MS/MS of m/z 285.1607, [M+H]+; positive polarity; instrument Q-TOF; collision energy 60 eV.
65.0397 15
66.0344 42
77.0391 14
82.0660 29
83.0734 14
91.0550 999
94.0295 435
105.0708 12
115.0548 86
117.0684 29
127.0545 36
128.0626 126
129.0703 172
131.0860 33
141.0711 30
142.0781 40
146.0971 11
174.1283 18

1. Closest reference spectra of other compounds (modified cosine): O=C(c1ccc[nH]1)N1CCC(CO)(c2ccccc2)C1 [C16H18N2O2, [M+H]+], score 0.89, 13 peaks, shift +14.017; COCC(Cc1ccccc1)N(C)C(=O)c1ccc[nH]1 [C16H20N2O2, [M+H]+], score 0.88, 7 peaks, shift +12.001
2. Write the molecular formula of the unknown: C17H20N2O2
3. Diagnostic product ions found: 91.0550 = benzyl/tropylium
4. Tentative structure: O=C(c1ccc[nH]1)N1CCCC1(CO)Cc1ccccc1
5. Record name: [2-benzyl-1-(1H-pyrrole-2-carbonyl)pyrrolidin-2-yl]methanol
